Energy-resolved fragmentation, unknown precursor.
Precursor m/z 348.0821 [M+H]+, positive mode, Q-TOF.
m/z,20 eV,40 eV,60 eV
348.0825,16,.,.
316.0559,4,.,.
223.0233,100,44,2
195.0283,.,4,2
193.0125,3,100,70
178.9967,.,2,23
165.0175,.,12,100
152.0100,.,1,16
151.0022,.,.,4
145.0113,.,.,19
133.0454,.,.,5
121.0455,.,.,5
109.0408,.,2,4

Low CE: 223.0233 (C11H8FO2S+) most intense. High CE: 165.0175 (C9H6FS+) most intense.
{"fragments": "223.0233 C11H8FO2S+; 193.0125 C10H6FOS+; 178.9967 C9H4FOS+; 165.0175 C9H6FS+", "formula": "C16H14FN3O3S", "smiles": "COC(=O)c1sc2cccc(F)c2c1CNC(=O)c1nccn1C"}
